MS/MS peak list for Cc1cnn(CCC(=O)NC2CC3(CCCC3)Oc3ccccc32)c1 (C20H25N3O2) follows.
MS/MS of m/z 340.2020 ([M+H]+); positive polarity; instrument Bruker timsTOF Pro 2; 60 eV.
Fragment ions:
{"peak_mz": [77.0394,79.0551,91.0547,105.0703,107.0497,115.0549,117.0702,127.0548,131.0498,133.0653,145.0654],
 "relInt": [25.1,15.3,21.2,13.6,100.0,7.4,9.7,13.6,19.8,22.8,36.5],
 "label": ["C6H5+","C6H7+","C7H7+","C8H9+","C7H7O+","C9H7+","C9H9+","C10H7+","C9H7O+","C9H9O+","C10H9O+"]}
